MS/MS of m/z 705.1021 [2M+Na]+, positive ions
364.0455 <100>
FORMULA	C15H16FNO3S2
INSTRUMENT	Bruker timsTOF Pro 2
COLLISION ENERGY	20 eV
CCS	239.1
